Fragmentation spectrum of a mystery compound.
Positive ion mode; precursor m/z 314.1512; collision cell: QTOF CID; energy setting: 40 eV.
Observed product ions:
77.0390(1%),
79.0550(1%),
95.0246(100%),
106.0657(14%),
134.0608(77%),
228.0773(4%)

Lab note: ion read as [M+H]+, so M = 314.1512 - 1.0073 = 313.1439 Da.
Even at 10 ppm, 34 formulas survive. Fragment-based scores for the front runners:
C15H24NO4P -1.2 ppm, 100%
C16H24ClNO3 -1.7 ppm, 100%
C17H19N3O3 +4.1 ppm, 100%
Equal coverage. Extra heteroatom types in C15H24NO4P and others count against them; C17H19N3O3 stands (+4.1 ppm, RDBE 10).
Annotated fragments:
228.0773 C12H10N3O2+, loss of C5H10O
134.0608 C8H8NO+, loss of C9H12N2O2
106.0657 C7H8N+, loss of C10H12N2O3
95.0246 C4H3N2O+, loss of C13H17NO2
Likely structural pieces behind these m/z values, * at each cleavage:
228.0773 *C(=O)c1ccc(NC(=O)c2ccnn2*)cc1C
106.0657 *Nc1ccc(*)c(C)c1
95.0246 *C(=O)c1ccnn1*
ID: Cc1cc(NC(=O)c2ccnn2C2CCCC2)ccc1C(=O)O  FORMULA: C17H19N3O3
